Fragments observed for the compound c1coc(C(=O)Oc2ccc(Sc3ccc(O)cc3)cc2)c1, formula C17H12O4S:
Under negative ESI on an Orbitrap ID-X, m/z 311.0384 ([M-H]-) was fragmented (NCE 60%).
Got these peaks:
**High** 123.9981 [C6H4OS-]
**Mid** 216.0240 [C12H8O2S-]	215.0162 [C12H7O2S-]	184.0520
**Low** 188.0294 [C11H8OS-]	187.0210 [C11H7OS-]	175.0213 [C10H7OS-]
